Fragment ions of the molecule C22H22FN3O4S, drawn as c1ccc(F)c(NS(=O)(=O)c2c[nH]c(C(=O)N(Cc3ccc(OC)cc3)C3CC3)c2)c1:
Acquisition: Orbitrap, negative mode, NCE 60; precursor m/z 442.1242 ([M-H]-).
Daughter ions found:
64.019   20 / 65.027   7 / 66.034   100 / 93.022   27 / 109.033   13 / 118.030   12 / 119.025   22 / 119.050   6 / 120.045   8 / 134.061   19 / 146.061   11 / 160.076   22 / 161.084   8 / 174.092   76 / 198.055   31 / 199.063   8 / 226.074   10 / 238.110   8 / 239.119   10 / 267.113   35
